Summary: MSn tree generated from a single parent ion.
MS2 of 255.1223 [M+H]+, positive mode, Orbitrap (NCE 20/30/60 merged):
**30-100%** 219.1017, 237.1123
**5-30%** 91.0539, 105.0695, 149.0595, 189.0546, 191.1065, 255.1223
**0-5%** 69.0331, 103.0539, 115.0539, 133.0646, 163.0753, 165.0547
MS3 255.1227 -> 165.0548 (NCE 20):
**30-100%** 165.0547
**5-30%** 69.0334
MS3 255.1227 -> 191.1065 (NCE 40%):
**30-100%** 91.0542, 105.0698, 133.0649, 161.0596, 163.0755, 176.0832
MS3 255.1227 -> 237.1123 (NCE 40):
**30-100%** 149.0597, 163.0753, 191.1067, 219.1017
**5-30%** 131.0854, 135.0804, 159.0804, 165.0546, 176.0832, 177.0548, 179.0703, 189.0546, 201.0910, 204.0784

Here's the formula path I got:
C13H19O5+ -(C4H10O2)-> C9H9O3+
C13H19O5+ -(CH4O3)-> C12H15O2+
C13H19O5+ -(H2O)-> C13H17O4+
FORMULA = C13H18O5
NP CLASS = Polyketides; Phloroglucinols; Acyl phloroglucinols
NAME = Phomalone
SMILES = CCCC(=O)c1c(OC)cc(O)c(CCO)c1O
